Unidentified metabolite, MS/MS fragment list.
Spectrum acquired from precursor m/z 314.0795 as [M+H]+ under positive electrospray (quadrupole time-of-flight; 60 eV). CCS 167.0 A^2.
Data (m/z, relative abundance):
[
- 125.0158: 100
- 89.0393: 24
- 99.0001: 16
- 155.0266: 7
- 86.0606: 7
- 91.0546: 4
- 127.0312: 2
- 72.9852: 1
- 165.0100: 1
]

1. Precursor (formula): C14H17ClNO5+
2. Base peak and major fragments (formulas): 155.0266 C8H8ClO+, 125.0158 C7H6Cl+, 99.0001 C5H4Cl+, 91.0546 C7H7+, 89.0393 C7H5+, 86.0606 C4H8NO+
3. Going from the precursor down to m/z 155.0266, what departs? C6H9NO4
4. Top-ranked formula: C14H16ClNO5
5. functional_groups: carboxylic acid, amide, methoxy, benzene ring, morpholine, aryl chloride
6. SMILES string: COc1ccc(Cl)cc1CC(=O)N1CCOC(C(=O)O)C1
7. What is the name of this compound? 4-[2-(5-chloro-2-methoxyphenyl)acetyl]morpholine-2-carboxylic acid
